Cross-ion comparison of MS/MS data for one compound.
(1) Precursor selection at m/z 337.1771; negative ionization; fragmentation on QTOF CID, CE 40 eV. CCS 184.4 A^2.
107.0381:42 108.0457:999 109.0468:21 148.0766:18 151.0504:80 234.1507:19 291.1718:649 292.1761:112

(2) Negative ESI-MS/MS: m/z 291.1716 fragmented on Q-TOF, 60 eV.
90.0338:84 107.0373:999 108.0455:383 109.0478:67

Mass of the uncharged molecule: 292.1789 from 337.1771 as [M+HCOO]-, 292.1789 from 291.1716 as [M-H]-.
Formula: C16H24N2O3
Fragments: from the [M-H]- precursor, 108.0455 C6H6NO-, 107.0373 C6H5NO-, 90.0338 C6H4N-
Smiles: Cn1cc(C(=O)NCC2CCOC2C(C)(C)C)ccc1=O
Name: N-{[(2S,3R)-2-tert-butyloxolan-3-yl]methyl}-1-methyl-6-oxo-1,6-dihydropyridine-3-carboxamide
